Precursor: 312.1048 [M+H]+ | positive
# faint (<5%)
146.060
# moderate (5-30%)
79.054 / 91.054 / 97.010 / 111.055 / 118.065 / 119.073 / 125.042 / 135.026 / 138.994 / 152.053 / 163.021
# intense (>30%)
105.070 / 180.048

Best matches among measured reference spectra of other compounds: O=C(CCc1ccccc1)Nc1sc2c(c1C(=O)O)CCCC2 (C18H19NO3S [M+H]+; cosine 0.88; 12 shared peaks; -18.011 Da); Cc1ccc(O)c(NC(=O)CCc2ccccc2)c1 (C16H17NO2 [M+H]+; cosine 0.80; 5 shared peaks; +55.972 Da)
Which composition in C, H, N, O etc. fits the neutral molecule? C18H17NO2S
m/z 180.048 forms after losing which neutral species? C9H8O
What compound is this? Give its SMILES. O=c1oc(CCc2ccccc2)nc2sc3c(c12)CCCC3
What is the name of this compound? 2-(2-phenylethyl)-5,6,7,8-tetrahydro-4H-[1]benzothieno[2,3-d][1,3]oxazin-4-one
Instrument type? Orbitrap ID-X
Energy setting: 60% (normalized)
